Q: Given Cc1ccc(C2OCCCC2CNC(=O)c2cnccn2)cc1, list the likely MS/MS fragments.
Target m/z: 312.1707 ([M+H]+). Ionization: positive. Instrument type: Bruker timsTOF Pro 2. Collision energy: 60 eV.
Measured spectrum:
77.038 (114, C6H5+), 79.029 (999, C4H3N2+), 105.070 (500, C8H9+), 107.024 (124, C5H3N2O+), 115.055 (119, C9H7+), 127.055 (172, C10H7+), 128.062 (728, C10H8+), 130.076 (108, C10H10+), 141.070 (283, C11H9+), 142.077 (161, C11H10+), 143.085 (219, C11H11+), 156.093 (75, C12H12+)
Collision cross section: 176.4
